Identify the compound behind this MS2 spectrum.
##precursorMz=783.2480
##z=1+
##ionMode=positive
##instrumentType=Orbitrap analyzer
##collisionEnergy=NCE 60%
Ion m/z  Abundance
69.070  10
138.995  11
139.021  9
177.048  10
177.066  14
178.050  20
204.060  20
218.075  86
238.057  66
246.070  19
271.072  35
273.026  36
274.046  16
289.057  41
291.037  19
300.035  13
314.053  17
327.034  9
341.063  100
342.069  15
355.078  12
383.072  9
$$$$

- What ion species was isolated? [M+H]+
- Elemental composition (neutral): C39H39ClN8O6S
- What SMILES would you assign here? Cc1sc2c(c1C)C(c1ccc(Cl)cc1)=NC(CC(=O)NCCCCCC(=O)NCc1cccc3c1C(=O)N(C1CCC(=O)NC1=O)C3=O)c1nnc(C)n1-2
- Can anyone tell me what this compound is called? PROTAC BET Degrader-10
